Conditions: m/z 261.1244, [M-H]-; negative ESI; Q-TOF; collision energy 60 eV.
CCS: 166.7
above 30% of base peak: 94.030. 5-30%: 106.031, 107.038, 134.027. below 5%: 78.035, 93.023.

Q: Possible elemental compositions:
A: C14H18N2O3 (-0.3 ppm), C7H18N8OS (-2.9 ppm), C14H21ClF2 (+6.5 ppm), C12H23O4P (-6.6 ppm), C12H17F3N2O (+9.1 ppm); 14 CHNOPSFCl formulas within 10 ppm
Q: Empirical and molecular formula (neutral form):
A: C14H18N2O3
Q: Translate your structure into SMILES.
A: O=C(c1cc[nH]c(=O)c1)N1CCOC2(CCCC2)C1
